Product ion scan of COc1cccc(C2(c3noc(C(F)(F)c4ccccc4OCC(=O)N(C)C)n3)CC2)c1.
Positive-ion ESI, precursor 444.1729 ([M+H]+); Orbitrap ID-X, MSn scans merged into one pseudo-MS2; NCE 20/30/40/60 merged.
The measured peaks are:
331.1075, 6 <C20H15N2O3+>
306.1125, 8
251.0826, 51
215.0815, 10 <C12H11N2O2+>
210.0924, 10 <C11H13FNO2+>
166.0662, 100
150.0712, 14
148.0755, 13 <C9H10NO+>
146.0599, 15 <C9H8NO+>
121.0283, 5
118.0650, 44 <C8H8N+>
103.0415, 8
91.0541, 8 <C7H7+>
77.0384, 5 <C6H5+>
72.0441, 12 <C3H6NO+>
58.0650, 15 <C3H8N+>
